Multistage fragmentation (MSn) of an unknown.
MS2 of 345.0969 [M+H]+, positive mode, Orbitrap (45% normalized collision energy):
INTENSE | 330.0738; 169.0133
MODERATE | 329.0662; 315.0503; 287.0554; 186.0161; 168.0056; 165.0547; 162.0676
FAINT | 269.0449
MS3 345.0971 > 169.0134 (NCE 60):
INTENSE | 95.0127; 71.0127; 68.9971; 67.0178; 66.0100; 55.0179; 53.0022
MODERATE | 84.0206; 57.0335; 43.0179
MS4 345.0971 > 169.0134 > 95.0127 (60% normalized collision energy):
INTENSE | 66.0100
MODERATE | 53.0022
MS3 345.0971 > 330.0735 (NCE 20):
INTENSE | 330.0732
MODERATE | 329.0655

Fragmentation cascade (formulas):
C18H17O7+ -(CH3)-> C17H14O7+
Formula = C18H16O7
Class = Phenylpropanoids and polyketides > Flavonoids > O-methylated flavonoids
Np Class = Shikimates and Phenylpropanoids > Flavonoids > Flavones
Smiles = COc1ccc(-c2cc(=O)c3c(O)c(OC)c(O)cc3o2)cc1OC
Name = Eupatilin
Main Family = Asteraceae
